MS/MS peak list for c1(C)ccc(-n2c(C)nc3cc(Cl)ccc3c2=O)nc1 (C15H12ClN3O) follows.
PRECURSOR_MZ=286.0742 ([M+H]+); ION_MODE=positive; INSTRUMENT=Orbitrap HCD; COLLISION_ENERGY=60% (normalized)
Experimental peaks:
65.0383 <55%>
79.0540 <5%>
92.0492 <33%> <C6H6N+>
106.0649 <5%>
110.0598 <88%>
124.0755 <31%>
126.0103 <12%>
135.0551 <6%>
150.0104 <12%>
154.0052 <61%>
164.0009 <10%>
177.0214 <100%> <C9H6ClN2+>
178.0055 <5%> <C9H5ClNO+>
245.0480 <7%>
269.0483 <8%> <C15H10ClN2O+>
286.0749 <5%> <C15H13ClN3O+>
